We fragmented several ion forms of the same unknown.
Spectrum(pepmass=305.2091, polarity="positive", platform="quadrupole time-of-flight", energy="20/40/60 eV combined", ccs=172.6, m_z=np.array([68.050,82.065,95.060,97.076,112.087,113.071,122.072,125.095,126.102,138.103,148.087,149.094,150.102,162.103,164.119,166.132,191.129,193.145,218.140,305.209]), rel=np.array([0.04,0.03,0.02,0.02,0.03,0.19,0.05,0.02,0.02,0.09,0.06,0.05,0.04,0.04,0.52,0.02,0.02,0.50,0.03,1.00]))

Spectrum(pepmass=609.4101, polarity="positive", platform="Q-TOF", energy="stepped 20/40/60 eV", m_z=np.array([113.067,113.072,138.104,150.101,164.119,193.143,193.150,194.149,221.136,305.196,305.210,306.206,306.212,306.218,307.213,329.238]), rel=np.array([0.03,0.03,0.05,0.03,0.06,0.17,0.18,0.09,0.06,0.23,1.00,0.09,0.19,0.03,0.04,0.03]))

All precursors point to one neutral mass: 304.2018 from 305.2091 as [M+H]+; 304.2014 from 609.4101 as [2M+H]+.
Assigned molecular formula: C15H24N6O. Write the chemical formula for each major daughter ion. from the [2M+H]+ precursor, 305.210 C15H25N6O+; 193.143 C10H17N4+; 164.119 C9H14N3+; 150.101 C8H12N3+; 138.104 C7H12N3+. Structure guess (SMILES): CC(C)c1nc2n(n1)CC(NCc1nnc(C(C)C)o1)CC2.
